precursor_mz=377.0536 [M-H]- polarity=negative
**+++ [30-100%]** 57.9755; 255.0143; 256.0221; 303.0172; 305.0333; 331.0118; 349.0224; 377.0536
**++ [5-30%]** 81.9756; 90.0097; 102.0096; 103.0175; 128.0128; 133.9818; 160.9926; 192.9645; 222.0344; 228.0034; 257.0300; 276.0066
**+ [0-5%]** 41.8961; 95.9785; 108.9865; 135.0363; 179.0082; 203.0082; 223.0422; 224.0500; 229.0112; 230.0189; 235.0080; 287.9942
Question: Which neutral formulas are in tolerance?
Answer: C12H15ClF4N2O5 (+0.8 ppm), C10H20ClFN4O4S2 (+2.7 ppm), C16H15FN4O2S2 (-3.1 ppm), C11H20Cl2N2O8 (+3.2 ppm), C12H17F3O8S (+3.3 ppm); 92 CHNOPSFCl formulas within 5 ppm
Question: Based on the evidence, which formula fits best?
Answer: C16H15FN4O2S2
Question: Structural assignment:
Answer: n1c(SC)nc2sc(C(=O)OCC)c(N)c2c1Nc1ccc(F)cc1
Question: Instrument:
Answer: Orbitrap ID-X, MSn scans merged into one pseudo-MS2
Question: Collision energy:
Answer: stepped or merged NCE 20/30/40/60
